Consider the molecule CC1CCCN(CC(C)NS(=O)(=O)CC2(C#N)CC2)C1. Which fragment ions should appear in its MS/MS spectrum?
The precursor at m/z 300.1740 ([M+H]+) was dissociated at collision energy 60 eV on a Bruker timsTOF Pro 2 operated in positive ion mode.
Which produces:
112.1124|100
140.1438|14
69.0700|12
98.0967|7
110.0959|6
84.0809|6
83.0857|5
70.0649|5
83.0719|3
81.0700|3
96.0803|3
100.1138|3
80.0501|3
121.0772|2
82.0655|2
138.1287|2
